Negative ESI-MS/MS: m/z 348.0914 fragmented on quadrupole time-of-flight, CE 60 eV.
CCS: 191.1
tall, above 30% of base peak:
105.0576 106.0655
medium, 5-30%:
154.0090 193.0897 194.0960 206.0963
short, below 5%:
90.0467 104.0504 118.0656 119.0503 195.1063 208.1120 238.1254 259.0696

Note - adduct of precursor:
[M-H]-
State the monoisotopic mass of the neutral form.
349.0984
Formulas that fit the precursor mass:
C17H19NO5S (+0.8 ppm), C9H24ClN5O3S2 (-6.4 ppm), C11H24ClNO7S (+7.1 ppm), C16H22Cl2FNO2 (-7.1 ppm), C10H19F4N5S2 (-8.9 ppm); 84 CHNOPSFCl formulas within 10 ppm
What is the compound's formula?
C17H19NO5S
Write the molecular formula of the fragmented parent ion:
C17H18NO5S-
MS2 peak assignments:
154.0090 C7H6O2S-; 106.0655 C7H8N-
Anyone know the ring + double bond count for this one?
9
Deduced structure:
c1ccc(C)c(C(=O)O)c1NS(=O)(=O)c1ccc(CCOC)cc1
